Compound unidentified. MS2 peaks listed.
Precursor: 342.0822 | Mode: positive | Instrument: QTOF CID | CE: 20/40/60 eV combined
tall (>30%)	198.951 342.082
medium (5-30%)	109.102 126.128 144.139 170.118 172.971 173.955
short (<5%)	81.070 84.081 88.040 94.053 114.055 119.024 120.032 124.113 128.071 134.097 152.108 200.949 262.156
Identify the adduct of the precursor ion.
[M+H]+
Identify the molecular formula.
C14H20BrN3O2
Q: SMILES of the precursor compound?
CC1(C)CC(O)CCN(C(=O)Nc2ccncc2Br)C1
Q: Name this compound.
N-(3-bromopyridin-4-yl)-5-hydroxy-3,3-dimethylazepane-1-carboxamide
